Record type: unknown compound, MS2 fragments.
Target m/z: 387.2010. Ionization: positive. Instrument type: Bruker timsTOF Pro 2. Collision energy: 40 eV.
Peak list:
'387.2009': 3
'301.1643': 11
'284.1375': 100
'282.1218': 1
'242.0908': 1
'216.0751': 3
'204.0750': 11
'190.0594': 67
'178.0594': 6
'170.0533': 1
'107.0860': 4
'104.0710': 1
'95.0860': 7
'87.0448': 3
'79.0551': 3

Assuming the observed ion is [M+H]+, M is 387.2010 - 1.0073 = 386.1937 Da.
78 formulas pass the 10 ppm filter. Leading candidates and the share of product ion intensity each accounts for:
C13H23FN10O3 -0.4 ppm, 100%
C14H27N8O3P -1.7 ppm, 100%
C18H25F3N4O2 +2.0 ppm, 100%
C16H22N10O2 +2.6 ppm, 100%
C20H26N4O4 -4.4 ppm, 100%
Both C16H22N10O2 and C18H25F3N4O2 rationalize the MS/MS pattern to the same extent, and the correct formula is C18H25F3N4O2 (+2.0 ppm, RDBE 7).
The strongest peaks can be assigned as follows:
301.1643 C14H20F3N4+, loss of C4H6O2
284.1375 C14H17F3N3+, loss of C4H9NO2
216.0751 C9H9F3N3+, loss of C9H17NO2
204.0750 C8H9F3N3+, loss of C10H17NO2
190.0594 C7H7F3N3+, loss of C11H19NO2
178.0594 C6H7F3N3+, loss of C12H19NO2
107.0860 C8H11+, loss of C10H15F3N4O2
95.0860 C7H11+, loss of C11H15F3N4O2
87.0448 C4H7O2+, loss of C14H19F3N4
Candidate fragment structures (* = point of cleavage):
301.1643 *NC1CCC2CN(c3nc(C)cc(C(F)(F)F)n3)CC2C1
284.1375 *C1CCC2CN(c3nc(C)cc(C(F)(F)F)n3)CC2C1
204.0750 *CN(C*)c1nc(C)cc(C(F)(F)F)n1
178.0594 *N(*)c1nc(C)cc(C(F)(F)F)n1
The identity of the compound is COCCC(=O)NC1CCC2CN(c3nc(C)cc(C(F)(F)F)n3)CC2C1, formula C18H25F3N4O2.
